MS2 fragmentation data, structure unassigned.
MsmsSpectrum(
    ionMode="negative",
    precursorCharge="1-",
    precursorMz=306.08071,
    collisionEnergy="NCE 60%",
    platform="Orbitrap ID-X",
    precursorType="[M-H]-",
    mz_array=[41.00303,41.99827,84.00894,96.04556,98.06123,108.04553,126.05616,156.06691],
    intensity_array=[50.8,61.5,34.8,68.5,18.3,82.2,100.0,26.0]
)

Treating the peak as [M-H]- leaves a neutral of 306.08071 + 1.0073 = 307.0880 Da.
Accurate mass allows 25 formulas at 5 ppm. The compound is C15H17NO4S (+0.5 ppm, 8 rings plus double bonds).
Subformula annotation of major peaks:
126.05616 C6H8NO2-, loss of C9H8O2S
108.04553 C6H6NO-, loss of C9H10O3S
96.04556 C5H6NO-, loss of C10H10O3S
41.99827 CNO-, loss of C14H16O3S; cyanate
41.00303 C2HO-, loss of C13H15NO3S
Substructure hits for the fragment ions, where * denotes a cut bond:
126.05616 *CNC(=O)C1CCOC1
Verdict: N-{2-hydroxy-2-[5-(thiophen-2-yl)furan-2-yl]ethyl}oxolane-3-carboxamide, formula C15H17NO4S, SMILES O=C(NCC(O)c1ccc(-c2cccs2)o1)C1CCOC1.
